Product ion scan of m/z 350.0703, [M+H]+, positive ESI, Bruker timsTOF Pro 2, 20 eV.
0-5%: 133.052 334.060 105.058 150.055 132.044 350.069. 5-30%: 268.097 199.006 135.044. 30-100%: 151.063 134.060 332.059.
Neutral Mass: 349.0620
Precursor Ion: C16H16NO6S+
Fragments: 332.059 C16H14NO5S+, 151.063 C8H9NO2+, 134.060 C8H8NO+
Neutral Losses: H2O (water) to 332.059
Formula: C16H15NO6S
Rdbe: 10
Groups: carboxylic acid; aniline nitrogen; sulfonamide; benzene ring
Smiles: c1cccc(N(C)S(=O)(=O)c2cccc3c2OCCO3)c1C(=O)O
Name: 2-(N-methyl-2,3-dihydro-1,4-benzodioxine-5-sulfonamido)benzoic acid
